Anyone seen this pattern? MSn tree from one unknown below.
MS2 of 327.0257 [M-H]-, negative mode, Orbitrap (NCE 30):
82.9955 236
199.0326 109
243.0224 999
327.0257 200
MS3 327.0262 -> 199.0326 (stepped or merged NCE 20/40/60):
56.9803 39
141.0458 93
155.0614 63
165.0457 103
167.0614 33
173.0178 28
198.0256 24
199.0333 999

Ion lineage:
C16H11N2O2S2- -(C5H4O2S)-> C11H7N2S-
Chemical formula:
C16H12N2O2S2
Can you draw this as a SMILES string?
O=C(Nc1ccccc1NC(=O)c1cccs1)c1cccs1
